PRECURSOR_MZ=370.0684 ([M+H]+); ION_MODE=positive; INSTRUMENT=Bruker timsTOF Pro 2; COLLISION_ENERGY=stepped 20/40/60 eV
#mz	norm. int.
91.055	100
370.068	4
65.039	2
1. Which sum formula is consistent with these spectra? C15H11ClF3N5O
2. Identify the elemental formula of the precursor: C15H12ClF3N5O+
3. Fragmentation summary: 91.055 C7H7+
4. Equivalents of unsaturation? 11
5. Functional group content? benzene ring; pyridine; trifluoromethyl; aryl chloride
6. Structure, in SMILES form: O=c1c(Cl)cc(C(F)(F)F)cn1Cc1nnnn1Cc1ccccc1
